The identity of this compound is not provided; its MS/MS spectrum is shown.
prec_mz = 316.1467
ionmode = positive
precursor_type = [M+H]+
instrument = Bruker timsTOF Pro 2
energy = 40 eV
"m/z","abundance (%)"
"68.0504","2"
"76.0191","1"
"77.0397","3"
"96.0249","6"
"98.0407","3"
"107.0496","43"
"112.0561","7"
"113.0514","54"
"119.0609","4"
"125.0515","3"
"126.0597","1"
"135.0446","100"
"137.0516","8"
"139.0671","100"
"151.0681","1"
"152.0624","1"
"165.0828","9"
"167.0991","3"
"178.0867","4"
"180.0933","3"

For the [M+H]+ case the neutral comes to 316.1467 - 1.0073 = 315.1394 Da.
Formula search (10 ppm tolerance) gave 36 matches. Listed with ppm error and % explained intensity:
C14H19F2N3O3 -0.1 ppm, 97%
C17H18FN3O2 +3.5 ppm, 97%
C14H22FN3O2S -7.1 ppm, 97%
C12H16F3N7 -7.9 ppm, 55%
C10H15F2N9O +8.4 ppm, 69%
Same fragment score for C17H18FN3O2 and C14H19F2N3O3; reported formula C17H18FN3O2 (error +3.5 ppm, RDBE 10).
Annotated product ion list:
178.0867 C10H12NO2+, loss of C7H7FN2
165.0828 C9H10FN2+, loss of C8H9NO2
139.0671 C7H8FN2+, loss of C10H11NO2
137.0516 C7H6FN2+, loss of C10H13NO2
135.0446 C8H7O2+, loss of C9H12FN3
119.0609 C7H7N2+, loss of C10H12FNO2
113.0514 C5H6FN2+, loss of C12H13NO2
107.0496 C7H7O+, loss of C10H12FN3O
96.0249 C5H3FN+, loss of C12H16N2O2
Putative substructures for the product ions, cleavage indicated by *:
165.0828 *CCN(CC*)c1ncccc1F
135.0446 *Cc1ccc(C(=O)O)cc1
113.0514 *N(*)c1ncccc1F
107.0496 *C(=O)c1ccc(*)cc1
Answer: 4-{[4-(3-fluoropyridin-2-yl)piperazin-1-yl]methyl}benzoic acid; C17H18FN3O2; O=C(O)c1ccc(CN2CCN(c3ncccc3F)CC2)cc1
